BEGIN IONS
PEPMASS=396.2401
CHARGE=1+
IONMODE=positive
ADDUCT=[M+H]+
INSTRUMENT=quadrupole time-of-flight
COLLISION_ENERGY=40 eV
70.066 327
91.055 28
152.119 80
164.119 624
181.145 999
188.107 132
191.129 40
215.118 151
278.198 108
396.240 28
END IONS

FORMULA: C22H29N5O2
SMILES: O=C(NCCc1nnc2n1CCCCC2)C1CCCN1C(=O)Cc1ccccc1
